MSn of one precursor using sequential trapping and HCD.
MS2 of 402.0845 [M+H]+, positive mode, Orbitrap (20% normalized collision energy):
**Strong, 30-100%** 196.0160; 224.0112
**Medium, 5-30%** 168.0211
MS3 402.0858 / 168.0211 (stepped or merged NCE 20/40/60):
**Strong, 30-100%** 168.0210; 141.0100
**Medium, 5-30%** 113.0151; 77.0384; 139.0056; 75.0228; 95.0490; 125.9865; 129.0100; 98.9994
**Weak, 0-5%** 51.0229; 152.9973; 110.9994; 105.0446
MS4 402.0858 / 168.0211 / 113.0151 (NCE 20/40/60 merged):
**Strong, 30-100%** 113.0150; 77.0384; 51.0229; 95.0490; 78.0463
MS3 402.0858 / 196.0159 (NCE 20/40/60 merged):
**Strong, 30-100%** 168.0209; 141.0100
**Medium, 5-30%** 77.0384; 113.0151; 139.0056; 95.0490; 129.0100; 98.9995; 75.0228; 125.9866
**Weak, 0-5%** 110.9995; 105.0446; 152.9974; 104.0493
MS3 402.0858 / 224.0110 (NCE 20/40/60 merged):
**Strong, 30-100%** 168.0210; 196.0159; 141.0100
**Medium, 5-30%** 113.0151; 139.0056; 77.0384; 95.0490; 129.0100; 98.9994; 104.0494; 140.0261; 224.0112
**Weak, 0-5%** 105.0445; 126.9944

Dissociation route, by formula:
C19H17ClN3O5+, minus C11H10N2O4 gives C8H7ClNO+, minus C2HNO gives C6H6Cl+
C19H17ClN3O5+, minus C10H10N2O3 gives C9H7ClNO2+
Formula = C19H16ClN3O5
Smiles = COc1ccc(-c2noc(CN3C(=O)COc4ccc(Cl)cc43)n2)c(OC)c1
